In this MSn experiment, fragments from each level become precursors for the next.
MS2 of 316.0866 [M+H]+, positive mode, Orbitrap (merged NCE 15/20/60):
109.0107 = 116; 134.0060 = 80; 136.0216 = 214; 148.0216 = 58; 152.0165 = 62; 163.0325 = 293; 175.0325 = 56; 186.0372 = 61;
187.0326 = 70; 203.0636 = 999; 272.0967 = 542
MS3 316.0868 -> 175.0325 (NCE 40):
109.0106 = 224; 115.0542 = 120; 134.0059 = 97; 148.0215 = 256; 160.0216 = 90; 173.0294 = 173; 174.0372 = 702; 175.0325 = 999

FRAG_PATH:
C14H14N5O2S+ -(C5H7N3O2)-> C9H7N2S+
Formula	C14H13N5O2S
Smiles	O=C(O)c1cn(C2CCN(c3nc4ccccc4s3)C2)nn1
